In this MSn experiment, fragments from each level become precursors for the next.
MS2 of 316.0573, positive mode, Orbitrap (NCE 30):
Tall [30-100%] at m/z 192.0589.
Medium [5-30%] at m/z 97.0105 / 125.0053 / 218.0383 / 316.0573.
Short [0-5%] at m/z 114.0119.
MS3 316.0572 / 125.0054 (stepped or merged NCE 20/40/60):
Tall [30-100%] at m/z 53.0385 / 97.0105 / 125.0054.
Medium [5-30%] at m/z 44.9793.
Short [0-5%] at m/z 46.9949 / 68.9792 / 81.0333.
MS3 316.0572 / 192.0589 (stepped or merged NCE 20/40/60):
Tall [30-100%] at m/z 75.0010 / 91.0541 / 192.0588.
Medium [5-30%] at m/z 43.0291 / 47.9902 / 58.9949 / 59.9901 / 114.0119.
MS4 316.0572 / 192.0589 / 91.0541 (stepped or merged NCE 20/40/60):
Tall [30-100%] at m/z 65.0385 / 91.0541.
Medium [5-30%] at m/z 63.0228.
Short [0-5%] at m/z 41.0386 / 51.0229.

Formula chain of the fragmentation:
C15H14N3OS2+, minus C9H9N3S gives C6H5OS+
C15H14N3OS2+, minus C6H4OS gives C9H10N3S+, minus C2H3N3S gives C7H7+
Q: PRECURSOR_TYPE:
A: [M+H]+
Q: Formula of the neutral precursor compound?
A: C15H13N3OS2
Q: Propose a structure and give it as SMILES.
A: O=C(Cc1cccs1)Nc1nnc(Cc2ccccc2)s1
